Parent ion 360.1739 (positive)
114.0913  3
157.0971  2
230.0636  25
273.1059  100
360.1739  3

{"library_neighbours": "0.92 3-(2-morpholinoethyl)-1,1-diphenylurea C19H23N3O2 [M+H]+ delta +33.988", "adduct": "[M+H]+", "neutral_mass": "359.1667", "formula": "C19H25N3O2S", "smiles": "C(CN1CCOCC1)NC(=O)c1sc(-c2ccc(CC)cc2)nc1C", "instrument": "Orbitrap ID-X", "collision_energy": "NCE 30"}
